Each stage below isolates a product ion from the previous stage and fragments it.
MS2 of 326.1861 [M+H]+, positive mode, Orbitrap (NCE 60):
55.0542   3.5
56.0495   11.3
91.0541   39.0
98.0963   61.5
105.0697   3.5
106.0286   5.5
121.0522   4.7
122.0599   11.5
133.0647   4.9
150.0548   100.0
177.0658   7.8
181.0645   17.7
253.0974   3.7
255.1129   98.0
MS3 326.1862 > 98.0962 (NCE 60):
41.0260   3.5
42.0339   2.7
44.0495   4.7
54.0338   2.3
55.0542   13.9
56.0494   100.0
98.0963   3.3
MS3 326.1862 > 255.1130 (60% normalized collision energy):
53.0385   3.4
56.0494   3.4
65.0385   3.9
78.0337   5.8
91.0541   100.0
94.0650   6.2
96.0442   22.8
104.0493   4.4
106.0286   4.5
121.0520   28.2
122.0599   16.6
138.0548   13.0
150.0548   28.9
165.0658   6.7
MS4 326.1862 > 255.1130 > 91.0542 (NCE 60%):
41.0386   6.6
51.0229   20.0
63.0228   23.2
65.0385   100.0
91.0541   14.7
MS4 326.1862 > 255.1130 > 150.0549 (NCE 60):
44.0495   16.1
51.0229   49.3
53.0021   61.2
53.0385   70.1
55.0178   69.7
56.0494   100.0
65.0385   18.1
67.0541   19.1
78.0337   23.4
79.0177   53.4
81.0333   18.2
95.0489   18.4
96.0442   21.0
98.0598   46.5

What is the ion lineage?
C19H24N3O2+ -(C13H12N2O2)-> C6H12N+
C19H24N3O2+ -(C4H9N)-> C15H15N2O2+ -(C8H8N2O2)-> C7H7+
C19H24N3O2+ -(C4H9N)-> C15H15N2O2+ -(C7H7N)-> C8H8NO2+
FORMULA: C19H23N3O2
NAME: N-BENZYL-6-OXO-1-[2-(PYRROLIDIN-1-YL)ETHYL]-1,6-DIHYDROPYRIDINE-3-CARBOXAMIDE
SMILES: O=C(NCc1ccccc1)c1ccc(=O)n(CCN2CCCC2)c1
